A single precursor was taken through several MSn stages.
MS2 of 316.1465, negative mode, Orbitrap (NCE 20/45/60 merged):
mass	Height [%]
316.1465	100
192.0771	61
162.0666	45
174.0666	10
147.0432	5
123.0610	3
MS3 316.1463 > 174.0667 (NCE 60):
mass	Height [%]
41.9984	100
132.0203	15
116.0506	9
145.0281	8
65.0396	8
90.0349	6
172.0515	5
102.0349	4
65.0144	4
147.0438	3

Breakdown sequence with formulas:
C17H19FN3O2- -(C8H11FO)-> C9H8N3O-
Adduct	[M-H]-
Formula	C17H20FN3O2
Smiles	Cc1cc(C(=O)Nc2cc(C3CCOCC3)[nH]n2)cc(C)c1F
